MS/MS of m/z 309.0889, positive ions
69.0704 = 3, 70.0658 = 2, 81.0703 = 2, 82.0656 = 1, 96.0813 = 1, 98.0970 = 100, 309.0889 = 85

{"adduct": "[M+H]+", "neutral_mass": "308.0806", "candidate_formulas": "C15H17O5P (+0.9 ppm), C10H20F3O3PS (-2.2 ppm), C12H15F3N2O2S (+3.2 ppm), C17H12N2O4 (+6.2 ppm), C11H13N6O3P (+9.6 ppm); 63 CHNOPSFCl formulas within 10 ppm", "formula": "C12H15F3N2O2S", "smiles": "CC1CNCCC1NS(=O)(=O)c1c(F)cc(F)cc1F", "instrument": "Bruker timsTOF Pro 2", "collision_energy": "20/40/60 eV combined", "ccs": "161.5"}
